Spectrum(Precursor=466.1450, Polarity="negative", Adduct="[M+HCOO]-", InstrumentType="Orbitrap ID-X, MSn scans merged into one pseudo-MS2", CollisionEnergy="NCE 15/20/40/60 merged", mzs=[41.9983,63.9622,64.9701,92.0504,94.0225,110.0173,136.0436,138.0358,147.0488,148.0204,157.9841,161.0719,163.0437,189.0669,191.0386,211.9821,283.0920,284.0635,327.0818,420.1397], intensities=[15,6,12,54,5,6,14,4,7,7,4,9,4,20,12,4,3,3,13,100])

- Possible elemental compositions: C20H24FN3O4S (-0.9 ppm), C14H27Cl2F2N5O3 (+2.1 ppm), C15H27F3NO7P (-2.2 ppm); 87 CHNOPSFCl formulas within 5 ppm
- Give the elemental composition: C20H24FN3O4S
- Label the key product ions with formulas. 420.1397 C20H23FN3O4S-; 327.0818 C14H16FN2O4S-; 189.0669 C10H9N2O2-; 161.0719 C9H9N2O-; 136.0436 C4H10NO2S-; 92.0504 C6H6N-; 64.9701 HO2S-; 41.9983 CNO-
- Neutral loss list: CH2O2 (formic acid from the adduct) to 420.1397
- Equivalents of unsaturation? 10
- Tentative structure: CCN(CC)S(=O)(=O)c1cc(C(=O)NC(C)C(=O)Nc2ccccc2)ccc1F
